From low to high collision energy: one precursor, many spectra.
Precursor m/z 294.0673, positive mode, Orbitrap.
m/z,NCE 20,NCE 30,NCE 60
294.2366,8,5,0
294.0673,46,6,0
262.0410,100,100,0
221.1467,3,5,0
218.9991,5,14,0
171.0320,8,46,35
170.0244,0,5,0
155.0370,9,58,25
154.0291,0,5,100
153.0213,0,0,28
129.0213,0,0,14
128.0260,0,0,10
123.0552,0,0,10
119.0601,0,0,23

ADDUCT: [M+H]+
FRAGMENTS: 262.0410 C9H13ClN3O2S+; 218.9991 C7H8ClN2O2S+; 155.0370 C7H8ClN2+; 153.0213 C7H6ClN2+; 129.0213 C5H6ClN2+; 119.0601 C7H7N2+
FORMULA: C10H16ClN3O3S
SMILES: CCNc1ncc(S(=O)(=O)NCCOC)cc1Cl
